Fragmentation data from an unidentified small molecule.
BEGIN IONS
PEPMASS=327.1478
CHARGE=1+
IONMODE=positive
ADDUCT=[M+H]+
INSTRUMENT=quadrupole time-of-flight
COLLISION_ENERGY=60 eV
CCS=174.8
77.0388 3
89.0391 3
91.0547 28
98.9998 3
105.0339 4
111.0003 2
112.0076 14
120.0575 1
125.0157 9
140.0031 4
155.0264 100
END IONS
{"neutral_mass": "326.1397", "precursor_ion": "C16H24ClN2O3+", "fragments": "155.0264 C8H8ClO+; 112.0076 C6H5Cl+; 91.0547 C7H7+", "diagnostic_ions": "125.0157 = chlorobenzyl; 91.0547 = benzyl/tropylium; 77.0388 = phenyl", "formula": "C16H23ClN2O3", "rdbe": "6", "groups": "amide, methoxy, tertiary amine, benzene ring, pyrrolidine, aryl chloride", "smiles": "CNC(=O)C1(COC)CCCN1Cc1ccc(OC)cc1Cl"}
